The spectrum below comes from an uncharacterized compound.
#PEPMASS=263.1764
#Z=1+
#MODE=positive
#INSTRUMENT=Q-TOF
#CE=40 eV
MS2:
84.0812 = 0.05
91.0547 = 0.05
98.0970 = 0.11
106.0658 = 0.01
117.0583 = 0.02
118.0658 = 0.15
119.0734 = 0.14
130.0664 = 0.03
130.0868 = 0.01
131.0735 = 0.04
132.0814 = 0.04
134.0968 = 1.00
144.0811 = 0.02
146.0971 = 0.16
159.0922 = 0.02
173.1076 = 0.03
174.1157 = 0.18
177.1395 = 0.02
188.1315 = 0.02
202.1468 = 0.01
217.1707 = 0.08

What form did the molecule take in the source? [M+H]+. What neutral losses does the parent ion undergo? CH2O2 (formic acid (or H2O + CO)) to 217.1707. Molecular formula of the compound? C15H22N2O2. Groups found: carboxylic acid, tertiary amine, aniline nitrogen, benzene ring, piperazine. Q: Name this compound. 2-[4-(2-methylphenyl)piperazin-1-yl]butanoic acid. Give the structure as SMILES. CCC(C(=O)O)N1CCN(c2ccccc2C)CC1.
